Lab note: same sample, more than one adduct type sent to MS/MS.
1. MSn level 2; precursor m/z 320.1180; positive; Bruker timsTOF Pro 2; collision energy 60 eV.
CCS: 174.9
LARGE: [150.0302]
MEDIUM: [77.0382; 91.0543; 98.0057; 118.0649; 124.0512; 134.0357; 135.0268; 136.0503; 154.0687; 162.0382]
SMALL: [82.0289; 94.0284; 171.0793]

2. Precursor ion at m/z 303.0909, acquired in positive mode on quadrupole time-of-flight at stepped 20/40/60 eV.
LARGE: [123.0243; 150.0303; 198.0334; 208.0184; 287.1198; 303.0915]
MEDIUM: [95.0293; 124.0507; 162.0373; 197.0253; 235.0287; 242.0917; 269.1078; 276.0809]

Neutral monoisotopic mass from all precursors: 319.1107 from 320.1180 as [M+H]+; 319.1102 from 303.0909 as [M+H-NH3]+.
Provide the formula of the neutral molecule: C14H17N5O2S. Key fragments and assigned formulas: from the [M+H-NH3]+ precursor, 235.0287 C9H7N4O2S+; 162.0373 C9H8NS+; 150.0303 C6H4N3O2+; 124.0507 C5H6N3O+. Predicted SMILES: Cn1cc(C(N)=O)c(NC(=O)c2scnc2C2CCCC2)n1.
